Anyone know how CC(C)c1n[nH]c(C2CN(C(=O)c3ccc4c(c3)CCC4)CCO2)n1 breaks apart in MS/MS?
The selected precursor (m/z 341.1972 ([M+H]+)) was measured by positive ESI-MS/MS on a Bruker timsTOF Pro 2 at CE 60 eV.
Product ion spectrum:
• (117.0707 100) C9H9+
• (115.0551 89) C9H7+
• (145.0657 76) C10H9O+
• (91.0549 37) C7H7+
